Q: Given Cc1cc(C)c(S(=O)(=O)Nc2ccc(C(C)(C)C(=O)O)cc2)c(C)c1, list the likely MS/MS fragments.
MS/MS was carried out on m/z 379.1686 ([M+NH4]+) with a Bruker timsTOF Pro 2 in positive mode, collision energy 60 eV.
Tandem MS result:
(134.097,1.00);(106.065,0.22);(119.079,0.09);(94.065,0.07);(93.058,0.05);(91.055,0.04);(117.070,0.03)
